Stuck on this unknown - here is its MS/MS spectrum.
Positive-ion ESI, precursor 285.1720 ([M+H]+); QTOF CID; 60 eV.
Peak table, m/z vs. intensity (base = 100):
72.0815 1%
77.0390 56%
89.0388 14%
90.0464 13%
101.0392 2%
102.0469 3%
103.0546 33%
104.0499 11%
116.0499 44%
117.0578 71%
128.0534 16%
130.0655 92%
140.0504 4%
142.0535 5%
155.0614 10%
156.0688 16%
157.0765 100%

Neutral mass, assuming [M+H]+: 285.1720 - 1.0073 = 284.1647 Da.
10 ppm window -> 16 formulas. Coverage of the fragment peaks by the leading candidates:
C13H21FN4O2 -0.5 ppm, 41%
C14H25N2O2P -2.3 ppm, 41%
C16H20N4O +3.6 ppm, 97%
C13H24N4OS -8.3 ppm, 44%
C9H17FN10 +9.0 ppm, 93%
Best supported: C16H20N4O, mass error +3.6 ppm, RDBE 9.
Sub-formulas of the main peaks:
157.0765 C10H9N2+, loss of C6H12N2O
156.0688 C10H8N2+, loss of C6H13N2O
155.0614 C10H7N2+, loss of C6H14N2O
142.0535 C9H6N2+, loss of C7H15N2O
140.0504 C10H6N+, loss of C6H15N3O
77.0390 C6H5+, loss of C10H16N4O; phenyl
Substructures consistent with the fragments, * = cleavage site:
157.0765 *Cc1ccn(-c2ccccc2)n1
156.0688 *Cc1ccn(-c2ccccc2)n1
155.0614 *Cc1ccn(-c2ccccc2)n1
142.0535 *c1ccn(-c2ccccc2)n1
ID: CN1CCCN(Cc2ccn(-c3ccccc3)n2)CC1=O  FORMULA: C16H20N4O
